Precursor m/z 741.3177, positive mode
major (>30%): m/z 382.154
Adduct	[2M+Na]+
Neutral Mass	359.1645
Formula	C19H22FN3O3
Instrument	Bruker timsTOF Pro 2
Collision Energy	60 eV
Ccs	278.2
